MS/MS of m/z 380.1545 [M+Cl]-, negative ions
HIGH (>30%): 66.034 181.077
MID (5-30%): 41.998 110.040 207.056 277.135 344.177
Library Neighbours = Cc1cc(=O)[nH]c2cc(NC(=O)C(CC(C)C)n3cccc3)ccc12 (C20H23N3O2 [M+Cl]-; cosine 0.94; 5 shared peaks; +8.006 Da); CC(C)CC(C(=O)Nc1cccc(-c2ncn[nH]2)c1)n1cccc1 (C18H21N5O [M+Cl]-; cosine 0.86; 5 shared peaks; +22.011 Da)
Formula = C19H24FN3O2
Fragments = 344.177 C19H23FN3O2-; 207.056 C13H7N2O-; 66.034 C4H4N-
Neutral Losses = ClH (hydrogen chloride) to 344.177
Rdbe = 9
Smiles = CC(C)CC(C(=O)Nc1ccc(F)c(C(=O)N(C)C)c1)n1cccc1
Instrument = Orbitrap ID-X
Collision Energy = NCE 60
